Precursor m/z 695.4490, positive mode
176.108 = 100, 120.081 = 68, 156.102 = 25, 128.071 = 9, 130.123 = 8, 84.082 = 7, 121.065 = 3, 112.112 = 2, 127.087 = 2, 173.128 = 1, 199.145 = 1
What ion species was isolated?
[2M+H]+
Molecule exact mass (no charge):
347.2209
What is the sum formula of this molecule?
C19H29N3O3
Are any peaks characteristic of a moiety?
84.082 = tetrahydropyridinium (piperidine type)
Structure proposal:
C(C)OC1CCN(C(=O)NC(C)c2ccc(NC(=O)CC)cc2)CC1
Instrument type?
Bruker timsTOF Pro 2
Energy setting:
60 eV
CCS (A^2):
265.0
